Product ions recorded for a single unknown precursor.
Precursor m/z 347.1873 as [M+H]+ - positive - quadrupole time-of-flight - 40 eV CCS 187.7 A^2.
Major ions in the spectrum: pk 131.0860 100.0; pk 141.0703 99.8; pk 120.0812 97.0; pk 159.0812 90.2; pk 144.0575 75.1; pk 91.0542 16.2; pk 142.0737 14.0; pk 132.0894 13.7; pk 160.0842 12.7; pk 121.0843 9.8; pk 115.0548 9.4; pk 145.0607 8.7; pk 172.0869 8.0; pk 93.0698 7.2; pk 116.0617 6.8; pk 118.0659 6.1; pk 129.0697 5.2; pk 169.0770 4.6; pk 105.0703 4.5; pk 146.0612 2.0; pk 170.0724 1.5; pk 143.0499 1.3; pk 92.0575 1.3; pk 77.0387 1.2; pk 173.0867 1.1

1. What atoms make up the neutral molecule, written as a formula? C21H22N4O
2. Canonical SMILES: Cc1ccccc1C1CC1C(=O)NCc1ccccc1Cn1cncn1
3. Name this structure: 2-(2-methylphenyl)-N-({2-[(1H-1,2,4-triazol-1-yl)methyl]phenyl}methyl)cyclopropane-1-carboxamide
